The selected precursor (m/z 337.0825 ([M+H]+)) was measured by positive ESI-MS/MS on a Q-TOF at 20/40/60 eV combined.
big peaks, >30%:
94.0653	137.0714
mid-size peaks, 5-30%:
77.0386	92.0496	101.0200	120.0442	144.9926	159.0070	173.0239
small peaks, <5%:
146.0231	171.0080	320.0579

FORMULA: C16H14F2N2O2S
SMILES: N(C(=O)CCSc1ccc(F)c(F)c1)c1cccc(C(N)=O)c1
NAME: 3-{3-[(3,4-difluorophenyl)sulfanyl]propanamido}benzamide
